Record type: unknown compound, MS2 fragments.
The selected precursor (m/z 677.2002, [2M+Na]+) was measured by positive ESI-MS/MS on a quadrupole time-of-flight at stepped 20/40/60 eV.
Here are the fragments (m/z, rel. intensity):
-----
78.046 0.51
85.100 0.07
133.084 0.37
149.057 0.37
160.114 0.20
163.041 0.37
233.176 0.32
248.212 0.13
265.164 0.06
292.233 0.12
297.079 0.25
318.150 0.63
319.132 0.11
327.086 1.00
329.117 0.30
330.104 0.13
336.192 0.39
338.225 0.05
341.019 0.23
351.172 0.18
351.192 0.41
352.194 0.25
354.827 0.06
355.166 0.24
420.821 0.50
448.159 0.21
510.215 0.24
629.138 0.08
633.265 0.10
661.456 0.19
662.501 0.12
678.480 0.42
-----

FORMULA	C17H17N3O2S
SMILES	CCc1ccc(-c2noc(-c3cnc(C4CCCO4)s3)n2)cc1
